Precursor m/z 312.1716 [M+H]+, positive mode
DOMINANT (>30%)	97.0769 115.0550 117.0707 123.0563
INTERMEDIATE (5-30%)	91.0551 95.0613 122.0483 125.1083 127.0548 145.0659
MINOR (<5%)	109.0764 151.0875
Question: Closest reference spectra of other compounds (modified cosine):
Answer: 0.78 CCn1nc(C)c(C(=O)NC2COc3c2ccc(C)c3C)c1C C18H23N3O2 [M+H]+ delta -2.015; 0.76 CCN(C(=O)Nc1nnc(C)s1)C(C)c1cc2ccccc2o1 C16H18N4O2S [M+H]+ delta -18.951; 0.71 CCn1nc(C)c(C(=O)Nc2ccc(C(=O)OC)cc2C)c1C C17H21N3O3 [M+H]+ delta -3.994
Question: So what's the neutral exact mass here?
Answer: 311.1634
Question: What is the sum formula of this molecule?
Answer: C18H21N3O2
Question: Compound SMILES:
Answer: CCn1nc(C)c(C(=O)NC(C)c2cc3ccccc3o2)c1C
Question: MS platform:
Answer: Bruker timsTOF Pro 2
Question: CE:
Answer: 60 eV
Question: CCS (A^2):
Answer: 183.3
